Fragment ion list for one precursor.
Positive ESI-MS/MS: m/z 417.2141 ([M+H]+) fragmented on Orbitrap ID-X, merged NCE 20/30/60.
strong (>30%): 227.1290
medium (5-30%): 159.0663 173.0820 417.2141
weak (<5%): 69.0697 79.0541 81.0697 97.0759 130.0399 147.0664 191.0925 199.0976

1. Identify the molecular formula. C22H24N8O
2. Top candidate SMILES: Cc1cc(C)n(-c2cc(OCC3CCN(c4ncnc5cnccc45)CC3)ncn2)n1
